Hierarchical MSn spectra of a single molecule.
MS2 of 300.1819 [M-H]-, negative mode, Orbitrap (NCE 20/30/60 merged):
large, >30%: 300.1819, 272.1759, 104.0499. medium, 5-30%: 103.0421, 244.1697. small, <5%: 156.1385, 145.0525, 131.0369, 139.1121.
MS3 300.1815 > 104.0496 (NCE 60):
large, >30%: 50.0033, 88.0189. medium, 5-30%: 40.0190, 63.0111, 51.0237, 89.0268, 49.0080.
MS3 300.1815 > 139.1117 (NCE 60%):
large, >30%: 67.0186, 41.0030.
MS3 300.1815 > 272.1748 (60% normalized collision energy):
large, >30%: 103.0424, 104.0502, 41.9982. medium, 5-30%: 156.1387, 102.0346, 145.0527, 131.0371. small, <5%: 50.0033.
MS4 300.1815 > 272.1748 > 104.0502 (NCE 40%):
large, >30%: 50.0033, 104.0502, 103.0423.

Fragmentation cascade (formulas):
C16H22N5O- -(C9H16N4O)-> C7H6N-
C16H22N5O- -(N2)-> C16H22N3O- -(C9H16N2O)-> C7H6N-
1. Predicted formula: C16H23N5O
2. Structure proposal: c1cccc(-c2nn[nH]n2)c1NC(=O)CC(C)CC(C)(C)C
